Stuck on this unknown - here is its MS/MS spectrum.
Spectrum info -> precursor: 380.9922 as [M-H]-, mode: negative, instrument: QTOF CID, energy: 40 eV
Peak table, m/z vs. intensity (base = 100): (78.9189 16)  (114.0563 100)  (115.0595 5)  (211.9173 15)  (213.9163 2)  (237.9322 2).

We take [M-H]-, so the intact neutral weighs 380.9922 + 1.0073 = 381.9995 Da.
Elemental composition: C15H15BrN2O3S, +2.1 ppm, RDBE 9.
Explained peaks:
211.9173 C7H3BrNS-, loss of C8H11NO3
114.0563 C5H8NO2-, loss of C10H6BrNOS
78.9189 Br-, loss of C15H14N2O3S; bromide
Note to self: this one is O=C(O)C1CCCN1C(=O)CCc1nc2cc(Br)ccc2s1, C15H15BrN2O3S.
